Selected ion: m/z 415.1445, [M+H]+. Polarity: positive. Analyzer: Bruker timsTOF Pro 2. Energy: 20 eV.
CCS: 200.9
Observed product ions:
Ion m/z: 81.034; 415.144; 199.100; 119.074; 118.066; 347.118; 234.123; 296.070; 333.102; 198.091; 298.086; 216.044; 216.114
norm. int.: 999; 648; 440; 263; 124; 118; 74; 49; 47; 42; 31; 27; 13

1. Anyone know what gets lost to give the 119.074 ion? C12H14N3O4S
2. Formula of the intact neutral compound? C20H22N4O4S
3. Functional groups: amide; aniline nitrogen; sulfonamide; benzene ring; furan; pyrazole
4. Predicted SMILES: C(NC(=O)Cn1nc(C)c(S(=O)(=O)N2CCc3ccccc32)c1C)c1ccco1
